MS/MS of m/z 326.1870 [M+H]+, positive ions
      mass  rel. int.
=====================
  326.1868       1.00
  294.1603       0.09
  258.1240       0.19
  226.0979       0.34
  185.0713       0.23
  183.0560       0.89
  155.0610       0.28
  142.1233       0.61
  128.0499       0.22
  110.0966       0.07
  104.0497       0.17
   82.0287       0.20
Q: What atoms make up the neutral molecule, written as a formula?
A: C19H23N3O2
Q: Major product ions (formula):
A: 226.0979 C13H12N3O+; 183.0560 C11H7N2O+; 142.1233 C8H16NO+
Q: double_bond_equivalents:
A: 10
Q: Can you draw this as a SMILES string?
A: COCCN(C(=O)c1cnc(-c2ccccc2)nc1)C1CCCC1
Q: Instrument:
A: Bruker timsTOF Pro 2
Q: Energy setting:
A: stepped 20/40/60 eV
Q: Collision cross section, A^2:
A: 183.8
